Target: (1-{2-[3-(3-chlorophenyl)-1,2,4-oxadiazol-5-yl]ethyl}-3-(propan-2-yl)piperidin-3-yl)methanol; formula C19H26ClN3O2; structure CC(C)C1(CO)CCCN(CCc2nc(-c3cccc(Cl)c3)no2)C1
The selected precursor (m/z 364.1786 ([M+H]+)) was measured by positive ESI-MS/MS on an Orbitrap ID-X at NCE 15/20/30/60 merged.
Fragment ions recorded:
Product m/z, I
364.1781, 45
170.1541, 100
125.0960, 16
98.0963, 3
58.0649, 71
55.0541, 2
